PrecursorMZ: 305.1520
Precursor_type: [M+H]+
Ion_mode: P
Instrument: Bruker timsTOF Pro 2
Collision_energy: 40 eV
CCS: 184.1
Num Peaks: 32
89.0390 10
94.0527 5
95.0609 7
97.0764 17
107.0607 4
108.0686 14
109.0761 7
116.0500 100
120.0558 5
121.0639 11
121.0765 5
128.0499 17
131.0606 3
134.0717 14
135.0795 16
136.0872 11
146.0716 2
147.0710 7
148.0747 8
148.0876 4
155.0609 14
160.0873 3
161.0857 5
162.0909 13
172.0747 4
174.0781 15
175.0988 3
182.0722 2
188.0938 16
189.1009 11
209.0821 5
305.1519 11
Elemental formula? C17H16N6
Substructures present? aniline nitrogen, nitrile, benzene ring, pyrazole
Molecular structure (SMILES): C(#N)c1ccc(CNc2cncc(-n3nc(C)cc3C)n2)cc1
